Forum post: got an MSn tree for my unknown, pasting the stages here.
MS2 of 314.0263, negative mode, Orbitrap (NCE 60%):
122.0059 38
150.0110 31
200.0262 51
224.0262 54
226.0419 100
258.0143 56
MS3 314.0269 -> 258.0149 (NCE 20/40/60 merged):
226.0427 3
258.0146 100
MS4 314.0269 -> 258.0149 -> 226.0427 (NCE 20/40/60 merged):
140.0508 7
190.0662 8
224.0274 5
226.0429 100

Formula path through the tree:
C14H9ClN5S- -(N4)-> C14H9ClNS- -(S)-> C14H9ClN-
What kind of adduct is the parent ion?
[M-H]-
What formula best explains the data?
C14H10ClN5S
Deduced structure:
c1(C2C=C(c3cccs3)Nc3nnnn32)ccc(Cl)cc1
